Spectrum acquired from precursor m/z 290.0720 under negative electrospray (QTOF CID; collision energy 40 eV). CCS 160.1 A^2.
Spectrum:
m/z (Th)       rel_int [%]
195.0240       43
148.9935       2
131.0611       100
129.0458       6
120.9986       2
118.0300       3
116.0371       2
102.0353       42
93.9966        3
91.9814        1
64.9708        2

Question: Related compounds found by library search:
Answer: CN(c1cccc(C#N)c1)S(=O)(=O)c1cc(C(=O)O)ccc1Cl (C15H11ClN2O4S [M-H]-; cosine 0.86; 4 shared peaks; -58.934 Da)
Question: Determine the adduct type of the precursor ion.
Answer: [M-H]-
Question: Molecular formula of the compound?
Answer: C12H13N5O2S
Question: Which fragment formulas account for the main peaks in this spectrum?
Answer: 195.0240 C8H7N2O2S-; 102.0353 C7H4N-
Question: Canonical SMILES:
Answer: Cc1n[nH]c(CN(C)S(=O)(=O)c2cccc(C#N)c2)n1
Question: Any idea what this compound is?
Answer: 3-cyano-N-methyl-N-[(3-methyl-1H-1,2,4-triazol-5-yl)methyl]benzene-1-sulfonamide
